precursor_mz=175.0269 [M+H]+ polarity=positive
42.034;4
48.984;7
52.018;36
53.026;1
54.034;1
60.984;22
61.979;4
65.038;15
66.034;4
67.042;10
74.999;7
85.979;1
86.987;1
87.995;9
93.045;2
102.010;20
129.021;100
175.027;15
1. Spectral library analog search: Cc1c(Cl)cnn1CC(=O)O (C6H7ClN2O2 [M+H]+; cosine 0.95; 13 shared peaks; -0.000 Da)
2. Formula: C6H7ClN2O2
3. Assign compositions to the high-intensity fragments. 129.021 C5H6ClN2+; 66.034 C4H4N+
4. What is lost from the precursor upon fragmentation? CH2O2 (formic acid (or H2O + CO)) to 129.021
5. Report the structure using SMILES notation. Cc1nn(CC(=O)O)cc1Cl
6. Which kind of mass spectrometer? Orbitrap ID-X, MSn scans merged into one pseudo-MS2
7. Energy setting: merged NCE 20/30/40/60
